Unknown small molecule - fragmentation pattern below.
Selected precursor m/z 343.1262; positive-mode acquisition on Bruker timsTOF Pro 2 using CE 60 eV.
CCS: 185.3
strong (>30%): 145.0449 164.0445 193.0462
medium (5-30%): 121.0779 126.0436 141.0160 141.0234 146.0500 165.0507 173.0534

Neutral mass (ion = [M+H]+): 343.1262 - 1.0073 = 342.1189 Da.
formula_candidates=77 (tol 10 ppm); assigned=C19H16F2N2O2; error=+2.7 ppm; rdbe=12
Fragment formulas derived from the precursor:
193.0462 C11H7F2O+, loss of C8H10N2O
164.0445 C10H6F2+, loss of C9H11N2O2
145.0449 C10H6F+, loss of C9H11FN2O2
Observed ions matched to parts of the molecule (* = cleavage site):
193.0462 *Cc1ccc(-c2c(F)cccc2F)o1
Correct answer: CC(=O)Nc1ccc(NCc2ccc(-c3c(F)cccc3F)o2)cc1 with formula C19H16F2N2O2
